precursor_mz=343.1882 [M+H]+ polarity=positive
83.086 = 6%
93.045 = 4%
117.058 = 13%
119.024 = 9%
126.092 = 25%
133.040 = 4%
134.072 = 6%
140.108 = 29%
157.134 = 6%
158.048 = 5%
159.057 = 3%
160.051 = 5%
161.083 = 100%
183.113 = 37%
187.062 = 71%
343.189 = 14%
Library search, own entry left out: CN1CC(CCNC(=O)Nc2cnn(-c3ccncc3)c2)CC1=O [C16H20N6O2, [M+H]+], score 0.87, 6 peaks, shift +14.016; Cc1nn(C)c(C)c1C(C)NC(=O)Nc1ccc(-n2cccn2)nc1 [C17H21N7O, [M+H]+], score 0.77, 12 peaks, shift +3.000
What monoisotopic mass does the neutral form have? 342.1804
What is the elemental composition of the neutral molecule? C17H22N6O2
Peak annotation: 187.062 C9H7N4O+, 183.113 C9H15N2O2+, 161.083 C8H9N4+, 140.108 C8H14NO+, 126.092 C7H12NO+
Equivalents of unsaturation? 10
Functional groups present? amide; urea; pyridine; pyrazole
In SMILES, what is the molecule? c1ccn(-c2ccc(NC(=O)NC3CCC(C(=O)NC)CC3)cn2)n1
Instrument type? Bruker timsTOF Pro 2
Energy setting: 20/40/60 eV combined
Collision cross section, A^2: 184.4
